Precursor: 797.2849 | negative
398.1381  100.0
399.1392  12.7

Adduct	[2M-H]-
Formula	C20H22ClN5O2
Rdbe	12
Instrument	Bruker timsTOF Pro 2
Collision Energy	20 eV
Ccs	281.4
